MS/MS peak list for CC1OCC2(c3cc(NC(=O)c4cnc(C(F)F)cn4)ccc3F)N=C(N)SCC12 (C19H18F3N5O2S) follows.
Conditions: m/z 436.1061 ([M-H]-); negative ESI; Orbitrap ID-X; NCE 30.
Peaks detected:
strong (>30%): 374.0759 [C18H14F2N3O2S-] 416.0976 [C19H16F2N5O2S-]
medium (5-30%): 129.0267 [C5H3F2N2-] 286.0641 332.0402 348.0943 402.1162 [C19H15F3N5O2-] 436.1038 [C19H17F3N5O2S-]
weak (<5%): 123.0561 [C6H7N2O-] 135.0560 231.0099 244.0424
